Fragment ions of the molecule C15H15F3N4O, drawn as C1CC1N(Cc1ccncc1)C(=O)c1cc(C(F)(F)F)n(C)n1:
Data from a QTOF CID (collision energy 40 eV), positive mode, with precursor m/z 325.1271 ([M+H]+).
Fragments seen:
80.051 -> 9; 93.058 -> 100; 106.066 -> 51; 107.063 -> 24; 119.062 -> 9; 120.082 -> 22; 132.082 -> 9; 133.077 -> 48; 147.092 -> 9; 148.100 -> 44; 177.028 -> 82; 325.128 -> 10
